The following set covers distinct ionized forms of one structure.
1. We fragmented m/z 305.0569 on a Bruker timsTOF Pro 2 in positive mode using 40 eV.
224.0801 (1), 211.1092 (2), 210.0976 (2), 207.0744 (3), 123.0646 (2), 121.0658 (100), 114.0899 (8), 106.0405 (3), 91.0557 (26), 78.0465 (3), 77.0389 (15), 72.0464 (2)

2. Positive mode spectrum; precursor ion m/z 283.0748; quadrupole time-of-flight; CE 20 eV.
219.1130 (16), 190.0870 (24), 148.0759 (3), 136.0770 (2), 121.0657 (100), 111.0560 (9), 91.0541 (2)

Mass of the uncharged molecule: 282.0677 from 305.0569 as [M+Na]+, 282.0675 from 283.0748 as [M+H]+.
Q: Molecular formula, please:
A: C12H14N2O4S
Q: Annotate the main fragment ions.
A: from the [M+Na]+ precursor, 121.0658 C8H9O+, 106.0405 C7H6O+, 91.0557 C7H7+, 78.0465 C6H6+, 77.0389 C6H5+
Q: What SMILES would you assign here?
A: COc1cccc(CS(=O)(=O)Nc2cc(C)on2)c1
